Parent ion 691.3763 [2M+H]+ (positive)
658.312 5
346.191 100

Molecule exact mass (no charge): 345.1841. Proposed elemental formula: C22H23N3O. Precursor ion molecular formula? C44H47N6O2+. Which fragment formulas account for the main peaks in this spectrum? 346.191 C22H24N3O+. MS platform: Bruker timsTOF Pro 2. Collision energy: 20 eV. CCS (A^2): 253.2.
